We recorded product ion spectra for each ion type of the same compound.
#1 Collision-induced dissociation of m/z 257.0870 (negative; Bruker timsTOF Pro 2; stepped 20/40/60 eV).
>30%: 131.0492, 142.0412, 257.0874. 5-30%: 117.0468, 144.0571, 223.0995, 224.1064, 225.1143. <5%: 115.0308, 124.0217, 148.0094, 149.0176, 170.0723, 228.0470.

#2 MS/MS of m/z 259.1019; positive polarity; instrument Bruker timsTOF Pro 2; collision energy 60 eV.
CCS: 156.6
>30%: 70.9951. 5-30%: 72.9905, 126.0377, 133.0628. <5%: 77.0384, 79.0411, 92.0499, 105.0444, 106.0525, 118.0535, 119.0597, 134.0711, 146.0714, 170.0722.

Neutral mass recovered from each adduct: 258.0943 from 257.0870 as [M-H]-; 258.0946 from 259.1019 as [M+H]+.
Q: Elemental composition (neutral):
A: C13H14N4S
Q: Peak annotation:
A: from the [M-H]- precursor, 228.0470 C11H8N4S-, 144.0571 C8H6N3-, 131.0492 C7H5N3-, 117.0468 C7H5N2-, 115.0308 C7H3N2-
Q: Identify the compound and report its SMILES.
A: CCc1nc(CNc2nc3ccccc3[nH]2)cs1
